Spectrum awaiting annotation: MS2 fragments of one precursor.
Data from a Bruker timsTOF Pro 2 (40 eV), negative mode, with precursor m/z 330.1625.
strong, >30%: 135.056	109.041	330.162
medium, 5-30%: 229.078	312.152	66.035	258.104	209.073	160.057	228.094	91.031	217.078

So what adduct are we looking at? [M-H]-
Chemical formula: C18H22FN3O2
Resolved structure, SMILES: C(C)(NC(=O)c1ccc[nH]1)c1cc(F)ccc1N1CCC(O)CC1
